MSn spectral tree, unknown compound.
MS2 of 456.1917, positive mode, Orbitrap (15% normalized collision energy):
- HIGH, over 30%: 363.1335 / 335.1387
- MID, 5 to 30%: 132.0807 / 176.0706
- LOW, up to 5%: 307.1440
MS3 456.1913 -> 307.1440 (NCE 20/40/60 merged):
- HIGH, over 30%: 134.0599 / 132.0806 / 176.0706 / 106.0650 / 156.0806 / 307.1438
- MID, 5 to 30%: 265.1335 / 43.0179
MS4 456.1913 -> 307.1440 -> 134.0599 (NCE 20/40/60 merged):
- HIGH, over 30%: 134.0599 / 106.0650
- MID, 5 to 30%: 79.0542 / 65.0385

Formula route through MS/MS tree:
C27H26N3O4+ -(C8H7NO2)-> C19H19N2O2+ -(C11H11NO)-> C8H8NO+
{"adduct": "[M+H]+", "formula": "C27H25N3O4", "smiles": "CC(=O)N1CC(C(=O)N2c3ccccc3CCC2C(=O)Nc2ccccc2)Oc2ccccc21"}
